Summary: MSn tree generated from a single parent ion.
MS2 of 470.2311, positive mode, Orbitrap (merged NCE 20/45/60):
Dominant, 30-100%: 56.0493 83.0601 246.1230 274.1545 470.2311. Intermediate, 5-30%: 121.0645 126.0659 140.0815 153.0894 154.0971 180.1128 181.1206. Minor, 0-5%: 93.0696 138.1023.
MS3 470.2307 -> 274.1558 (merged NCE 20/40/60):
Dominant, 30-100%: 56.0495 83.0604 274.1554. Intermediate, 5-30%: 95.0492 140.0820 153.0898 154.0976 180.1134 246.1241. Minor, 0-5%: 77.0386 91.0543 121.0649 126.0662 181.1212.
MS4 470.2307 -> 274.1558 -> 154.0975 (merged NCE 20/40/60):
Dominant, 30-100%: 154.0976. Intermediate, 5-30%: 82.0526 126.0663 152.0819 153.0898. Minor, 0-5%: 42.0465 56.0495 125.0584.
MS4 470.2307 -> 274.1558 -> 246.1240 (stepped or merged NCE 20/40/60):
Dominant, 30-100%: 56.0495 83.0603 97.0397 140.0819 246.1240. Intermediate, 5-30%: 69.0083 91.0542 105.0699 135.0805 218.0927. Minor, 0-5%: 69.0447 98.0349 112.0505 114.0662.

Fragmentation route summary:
C25H33ClN5O2+ -(C10H13ClN2)-> C15H20N3O2+ -(C8H8O)-> C7H12N3O+
C25H33ClN5O2+ -(C10H13ClN2)-> C15H20N3O2+ -(C2H4)-> C13H16N3O2+
- Precursor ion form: [M+H]+
- Which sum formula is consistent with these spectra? C25H32ClN5O2
- Identify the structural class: Diazinanes / Piperazines
- Translate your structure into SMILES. CCc1nn(CCCN2CCN(c3cccc(Cl)c3)CC2)c(=O)n1CCOc1ccccc1
- Title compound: nefazodone
